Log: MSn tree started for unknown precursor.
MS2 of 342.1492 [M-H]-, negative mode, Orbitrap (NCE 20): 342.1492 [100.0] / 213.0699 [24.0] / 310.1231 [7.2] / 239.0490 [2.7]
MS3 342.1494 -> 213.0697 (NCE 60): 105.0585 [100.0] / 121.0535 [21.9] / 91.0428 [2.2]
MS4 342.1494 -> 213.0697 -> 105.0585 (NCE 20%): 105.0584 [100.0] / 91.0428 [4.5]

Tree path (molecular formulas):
C15H24N3O4S- -(C6H11NO2)-> C9H13N2O2S- -(C2H6NO2S)-> C7H7N-
- Candidate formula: C15H25N3O4S
- Can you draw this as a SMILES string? O=S(=O)(c1ccc(NC(=O)N(C)CCCOC)cc1C)N(C)C
